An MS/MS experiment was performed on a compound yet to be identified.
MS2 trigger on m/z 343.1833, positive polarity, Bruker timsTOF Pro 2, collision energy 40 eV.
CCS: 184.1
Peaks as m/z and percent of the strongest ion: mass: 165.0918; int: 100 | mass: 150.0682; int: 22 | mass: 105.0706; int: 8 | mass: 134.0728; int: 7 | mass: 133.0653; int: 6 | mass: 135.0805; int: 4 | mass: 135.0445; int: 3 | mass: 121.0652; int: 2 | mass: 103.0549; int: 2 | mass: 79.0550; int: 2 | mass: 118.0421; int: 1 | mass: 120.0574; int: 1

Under [M+H]+, neutral M equals 343.1833 - 1.0073 = 342.1760 Da.
Formula: C17H24F2N2O3, +1.5 ppm, RDBE 6 (one of 44 candidates at 10 ppm).
Taking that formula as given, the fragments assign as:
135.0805 C9H11O+, loss of C8H14F2N2O2
134.0728 C9H10O+, loss of C8H15F2N2O2
133.0653 C9H9O+, loss of C8H16F2N2O2
Record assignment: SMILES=COc1ccc(C(C)NC(=O)NC2CCC(F)(F)CC2)cc1OC; formula=C17H24F2N2O3
